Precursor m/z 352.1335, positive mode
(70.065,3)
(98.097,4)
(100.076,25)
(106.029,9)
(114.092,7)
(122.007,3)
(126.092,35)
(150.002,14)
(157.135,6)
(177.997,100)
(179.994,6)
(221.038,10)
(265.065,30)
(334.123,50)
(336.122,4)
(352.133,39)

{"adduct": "[M+H]+", "neutral_mass": "351.1253", "candidate_formulas": "C15H19FN5O2P (+0.5 ppm), C16H21N3O4S (+2.7 ppm), C16H21F4NOS (-5.1 ppm), C19H15F2N5 (-9.5 ppm); 75 CHNOPSFCl formulas within 10 ppm", "formula": "C16H21N3O4S", "diagnostic_ions": "100.076 = methylene-morpholinium", "groups": "amide, alcohol, tertiary amine, morpholine, furan, thiazole", "smiles": "CN(CC(O)CN1CCOCC1)C(=O)c1csc(-c2ccoc2)n1", "name": "2-(furan-3-yl)-N-[2-hydroxy-3-(morpholin-4-yl)propyl]-N-methyl-1,3-thiazole-4-carboxamide", "instrument": "Bruker timsTOF Pro 2", "collision_energy": "20/40/60 eV combined", "ccs": "181.4"}
